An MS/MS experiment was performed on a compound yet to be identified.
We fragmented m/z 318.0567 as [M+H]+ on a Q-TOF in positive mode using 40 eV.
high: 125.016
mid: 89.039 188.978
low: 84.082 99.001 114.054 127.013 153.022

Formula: C13H16ClNO4S
Smiles: Cc1cc(Cl)ccc1S(=O)(=O)N(CC(=O)O)CC1CC1
Name: 2-[N-(cyclopropylmethyl)-4-chloro-2-methylbenzenesulfonamido]acetic acid
